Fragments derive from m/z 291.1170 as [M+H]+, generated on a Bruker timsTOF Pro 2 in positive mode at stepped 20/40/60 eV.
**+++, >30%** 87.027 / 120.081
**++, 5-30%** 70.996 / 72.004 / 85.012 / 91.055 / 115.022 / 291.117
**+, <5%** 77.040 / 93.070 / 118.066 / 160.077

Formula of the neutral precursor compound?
C15H18N2O2S
Detected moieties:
amide, lactam, thioether, benzene ring
Molecular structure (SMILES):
CSC1(C(=O)N2CC(=O)N(C)c3ccccc3C2)CC1
